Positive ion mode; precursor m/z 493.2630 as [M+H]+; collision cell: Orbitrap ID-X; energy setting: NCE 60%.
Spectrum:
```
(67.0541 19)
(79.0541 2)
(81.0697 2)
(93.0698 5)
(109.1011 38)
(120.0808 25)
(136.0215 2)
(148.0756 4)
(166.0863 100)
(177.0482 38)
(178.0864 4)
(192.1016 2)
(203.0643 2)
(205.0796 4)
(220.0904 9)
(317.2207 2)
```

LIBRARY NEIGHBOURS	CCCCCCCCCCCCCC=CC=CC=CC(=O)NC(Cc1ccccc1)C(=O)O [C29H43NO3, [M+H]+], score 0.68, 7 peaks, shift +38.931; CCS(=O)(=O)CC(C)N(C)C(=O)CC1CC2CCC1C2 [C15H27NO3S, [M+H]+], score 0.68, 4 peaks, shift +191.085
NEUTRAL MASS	492.2559
CANDIDATE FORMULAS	C20H32N10O5 (0.0 ppm), C28H36N4O2S (-0.4 ppm), C23H37ClN8S (+1.4 ppm); 100 CHNOPSFCl formulas within 5 ppm
FORMULA	C28H36N4O2S
FRAGMENTS	177.0482 C9H9N2S+, 166.0863 C9H12NO2+, 120.0808 C8H10N+, 109.1011 C8H13+, 67.0541 C5H7+
SMILES	O=C1C2C3CCC(C3)C2C(=O)N1CC1CCCCC1CN1CCN(c2nsc3ccccc23)CC1
NAME	Lurasidone
